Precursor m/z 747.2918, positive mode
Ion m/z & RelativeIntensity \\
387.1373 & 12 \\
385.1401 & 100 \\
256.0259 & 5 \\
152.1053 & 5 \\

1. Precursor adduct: [2M+Na]+
2. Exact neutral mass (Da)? 362.1510
3. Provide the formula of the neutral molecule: C18H23ClN4O2
4. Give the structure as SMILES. C1CC1N(CC(C)(C)O)C(=O)Nc1nn(-c2ccccc2Cl)cc1C
5. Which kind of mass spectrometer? Bruker timsTOF Pro 2
6. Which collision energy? 40 eV
7. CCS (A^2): 256.9
